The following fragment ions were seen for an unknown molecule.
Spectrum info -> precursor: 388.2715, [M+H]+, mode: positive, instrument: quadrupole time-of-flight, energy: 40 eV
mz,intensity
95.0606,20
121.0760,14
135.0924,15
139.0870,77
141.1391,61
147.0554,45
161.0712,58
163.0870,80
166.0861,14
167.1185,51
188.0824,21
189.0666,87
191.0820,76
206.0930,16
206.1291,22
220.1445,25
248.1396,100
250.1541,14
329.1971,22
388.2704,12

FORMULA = C21H33N5O2
SMILES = CCCN1C(=O)CCC(C(=O)N2C3CCC2CN(C)CC3)C1c1cncn1C
